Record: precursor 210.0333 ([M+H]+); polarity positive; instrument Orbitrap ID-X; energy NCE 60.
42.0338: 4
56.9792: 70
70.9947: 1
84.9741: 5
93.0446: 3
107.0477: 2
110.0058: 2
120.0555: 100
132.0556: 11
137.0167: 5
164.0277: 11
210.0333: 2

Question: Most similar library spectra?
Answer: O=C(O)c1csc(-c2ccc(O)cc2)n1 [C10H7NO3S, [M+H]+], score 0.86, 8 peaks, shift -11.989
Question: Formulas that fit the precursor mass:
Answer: C6HF2N7 (-0.6 ppm), C8H7N3O2S (+0.6 ppm), C7H9ClFNO3 (+2.5 ppm); 6 CHNOPSFCl formulas within 5 ppm
Question: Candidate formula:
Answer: C8H7N3O2S
Question: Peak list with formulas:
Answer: 164.0277 C7H6N3S+
Question: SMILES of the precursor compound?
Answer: Cn1cc(-c2nc(C(=O)O)cs2)cn1
